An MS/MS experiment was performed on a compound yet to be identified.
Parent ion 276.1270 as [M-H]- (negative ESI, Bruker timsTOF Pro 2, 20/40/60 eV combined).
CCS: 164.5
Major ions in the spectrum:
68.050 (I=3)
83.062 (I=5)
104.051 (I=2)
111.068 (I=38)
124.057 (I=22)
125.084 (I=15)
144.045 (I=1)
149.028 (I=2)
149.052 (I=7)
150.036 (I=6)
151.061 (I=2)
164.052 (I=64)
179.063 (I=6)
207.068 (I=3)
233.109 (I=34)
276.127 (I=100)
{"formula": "C13H16FN5O", "smiles": "n1(CC(=O)Nc2ccc(C)c(F)c2)nnnc1CCC"}
